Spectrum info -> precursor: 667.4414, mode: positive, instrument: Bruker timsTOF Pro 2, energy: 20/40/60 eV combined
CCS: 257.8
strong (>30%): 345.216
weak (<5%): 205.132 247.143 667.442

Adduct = [2M+Na]+
Formula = C18H30N2O3
Precursor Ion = C36H60N4NaO6+
Groups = amide, lactam, alcohol
Smiles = O=C(CC1(O)CCCCC1)NC1CCN(C2CCCCC2)C1=O
